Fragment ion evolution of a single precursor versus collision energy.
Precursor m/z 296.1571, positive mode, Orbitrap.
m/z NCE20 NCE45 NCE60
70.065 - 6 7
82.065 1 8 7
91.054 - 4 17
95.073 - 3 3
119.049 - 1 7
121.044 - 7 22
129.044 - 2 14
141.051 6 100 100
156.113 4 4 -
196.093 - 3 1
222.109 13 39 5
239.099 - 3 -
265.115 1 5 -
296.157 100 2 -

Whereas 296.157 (C15H20F2N3O+) is the most intense fragment under gentle conditions, 141.051 (C8H7F2+) prevails under harsh ones.
Adduct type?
[M+H]+
Peak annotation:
222.109 C13H14F2N+, 141.051 C8H7F2+, 121.044 C8H6F+, 91.054 C7H7+
Suggest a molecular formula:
C15H19F2N3O
In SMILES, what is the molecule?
CN1C(=O)NC2CN(CCc3ccc(F)c(F)c3)CCC21
